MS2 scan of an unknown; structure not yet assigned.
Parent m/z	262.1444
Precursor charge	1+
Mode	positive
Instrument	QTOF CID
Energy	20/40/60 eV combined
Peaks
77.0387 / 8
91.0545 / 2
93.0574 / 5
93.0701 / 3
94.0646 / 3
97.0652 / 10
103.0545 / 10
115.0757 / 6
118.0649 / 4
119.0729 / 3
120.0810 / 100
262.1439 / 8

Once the [M+H-NH3]+ adduct is accounted for, M = 262.1444 + 16.0193 = 278.1637 Da.
With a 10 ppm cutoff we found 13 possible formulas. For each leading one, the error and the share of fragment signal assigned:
C8H22N8OS -0.2 ppm, 91%
C15H22N2O3 +2.3 ppm, 100%
C13H19FN6 -6.7 ppm, 96%
Second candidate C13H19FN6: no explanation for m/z 115.0757. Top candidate C15H22N2O3: C6H11O2+.
C15H22N2O3 is favoured by the fragmentation data (+2.3 ppm; RDBE 6).
Proposed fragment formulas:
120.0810 C8H10N+, loss of C7H10O3
115.0757 C6H11O2+, loss of C9H9NO
103.0545 C8H7+, loss of C7H13NO3
97.0652 C6H9O+, loss of C9H11NO2
77.0387 C6H5+, loss of C9H15NO3; phenyl
With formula C15H22N2O3, the structure that explains the spectrum is CC(N)c1ccc(NC(=O)C2(CO)CCOCC2)cc1.
